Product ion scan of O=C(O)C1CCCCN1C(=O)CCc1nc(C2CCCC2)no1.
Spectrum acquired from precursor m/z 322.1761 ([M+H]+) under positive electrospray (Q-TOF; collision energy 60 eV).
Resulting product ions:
abundant [over 30%]: m/z 83.0618 [C4H7N2+],84.0821 [C5H10N+]
less abundant [5 to 30%]: m/z 94.0664 [C6H8N+],109.0403 [C5H5N2O+],111.0922 [C6H11N2+],130.0875 [C6H12NO2+],137.0718 [C7H9N2O+],165.0664 [C8H9N2O2+]
CCS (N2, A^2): 176.8
